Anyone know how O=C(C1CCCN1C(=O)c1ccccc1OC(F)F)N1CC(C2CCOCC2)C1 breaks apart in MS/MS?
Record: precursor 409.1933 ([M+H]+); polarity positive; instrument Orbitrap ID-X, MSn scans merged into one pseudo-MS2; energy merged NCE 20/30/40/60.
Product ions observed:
268.078: 25, 240.083: 56, 171.025: 100, 123.035: 18, 123.024: 28, 113.040: 20, 95.029: 5, 75.023: 23
